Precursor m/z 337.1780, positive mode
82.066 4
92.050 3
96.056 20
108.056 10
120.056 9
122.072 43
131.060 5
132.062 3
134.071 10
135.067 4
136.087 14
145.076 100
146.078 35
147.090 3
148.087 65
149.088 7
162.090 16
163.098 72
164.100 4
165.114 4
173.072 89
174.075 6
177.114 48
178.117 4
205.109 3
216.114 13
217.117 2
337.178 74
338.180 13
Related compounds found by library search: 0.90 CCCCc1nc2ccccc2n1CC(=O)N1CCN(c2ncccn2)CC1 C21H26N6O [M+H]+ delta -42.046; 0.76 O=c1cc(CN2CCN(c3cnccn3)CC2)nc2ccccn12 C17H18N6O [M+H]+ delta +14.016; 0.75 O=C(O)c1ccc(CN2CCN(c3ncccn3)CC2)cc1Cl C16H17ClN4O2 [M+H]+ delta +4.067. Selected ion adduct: [M+H]+. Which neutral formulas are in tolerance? C15H21FN6O2 (-0.8 ppm), C18H20N6O (+2.6 ppm), C18H28N2S2 (+4.0 ppm), C10H24N8O3S (+4.5 ppm), C15H26F2N2O2S (+7.2 ppm); 39 CHNOPSFCl formulas within 10 ppm. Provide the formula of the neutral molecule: C18H20N6O. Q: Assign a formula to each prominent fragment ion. 177.114 C9H13N4+, 173.072 C10H9N2O+, 163.098 C8H11N4+, 148.087 C8H10N3+, 145.076 C9H9N2+. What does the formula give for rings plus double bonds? 12. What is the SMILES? Cc1nc2ccccc2n1CC(=O)N1CCN(c2ncccn2)CC1. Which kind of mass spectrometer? Bruker timsTOF Pro 2. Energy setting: 40 eV. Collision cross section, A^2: 184.3.
